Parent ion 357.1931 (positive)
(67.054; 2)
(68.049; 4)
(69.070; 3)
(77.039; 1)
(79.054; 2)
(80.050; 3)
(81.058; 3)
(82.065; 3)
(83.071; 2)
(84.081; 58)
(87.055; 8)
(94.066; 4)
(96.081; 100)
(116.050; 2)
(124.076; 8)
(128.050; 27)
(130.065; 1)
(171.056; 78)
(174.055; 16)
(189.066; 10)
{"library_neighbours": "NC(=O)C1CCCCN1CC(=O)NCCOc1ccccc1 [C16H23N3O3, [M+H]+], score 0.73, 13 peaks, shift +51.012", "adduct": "[M+H]+", "candidate_formulas": "C19H24N4O3 (+2.8 ppm), C16H28ClF3N2O (+4.5 ppm), C14H24F4N4O2 (+6.4 ppm), C13H29FN4O4S (-9.9 ppm); 49 CHNOPSFCl formulas within 10 ppm", "formula": "C19H24N4O3", "fragments": "171.056 C10H7N2O+; 96.081 C6H10N+; 84.081 C5H10N+", "diagnostic_ions": "84.081 = tetrahydropyridinium (piperidine type)", "smiles": "CCOC(=O)c1cnc2ccccc2c1NC1CCN(CC(N)=O)CC1", "instrument": "Bruker timsTOF Pro 2", "collision_energy": "60 eV", "ccs": "187.7"}
